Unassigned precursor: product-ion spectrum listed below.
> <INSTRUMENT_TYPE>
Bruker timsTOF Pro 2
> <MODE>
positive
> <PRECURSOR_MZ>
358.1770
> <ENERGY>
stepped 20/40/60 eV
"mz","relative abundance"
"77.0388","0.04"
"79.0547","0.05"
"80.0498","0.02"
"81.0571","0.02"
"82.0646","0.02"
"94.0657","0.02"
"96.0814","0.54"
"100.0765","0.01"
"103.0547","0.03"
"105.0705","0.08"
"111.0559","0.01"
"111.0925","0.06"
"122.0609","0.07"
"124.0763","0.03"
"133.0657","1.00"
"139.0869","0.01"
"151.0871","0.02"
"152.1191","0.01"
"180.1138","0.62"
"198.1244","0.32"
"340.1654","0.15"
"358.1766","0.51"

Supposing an [M+H]+ ion, M works out to 358.1770 - 1.0073 = 357.1697 Da.
10 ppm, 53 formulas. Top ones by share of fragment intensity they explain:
C12H23N9O2S +0.5 ppm, 99%
C19H23N3O4 +2.4 ppm, 99%
C14H24ClN7O2 +4.8 ppm, 99%
C13H24N7O3P +5.3 ppm, 99%
C12H20FN9O3 +6.7 ppm, 99%
Equal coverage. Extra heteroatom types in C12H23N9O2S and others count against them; C19H23N3O4 stands (+2.4 ppm, RDBE 10).
Interpretation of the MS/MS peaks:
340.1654 C19H22N3O3+, loss of water (H2O)
198.1244 C9H16N3O2+, loss of C10H8O2
180.1138 C9H14N3O+, loss of C10H10O3
133.0657 C9H9O+, loss of C10H15N3O3
122.0609 C7H8NO+, loss of C12H16N2O3
105.0705 C8H9+, loss of C11H15N3O4
96.0814 C6H10N+, loss of C13H14N2O4
Parts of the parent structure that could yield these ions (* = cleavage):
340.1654 *C1(Cc2nc(C)no2)CCCN(C(=O)Cc2ccc3c(c2)CCO3)C1
198.1244 *N1CCCC(O)(Cc2nc(C)no2)C1
180.1138 *N1CCCC(*)(Cc2nc(C)no2)C1
133.0657 *Cc1ccc2c(c1)CCO2
These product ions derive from Cc1noc(CC2(O)CCCN(C(=O)Cc3ccc4c(c3)CCO4)C2)n1, molecular formula C19H23N3O4.
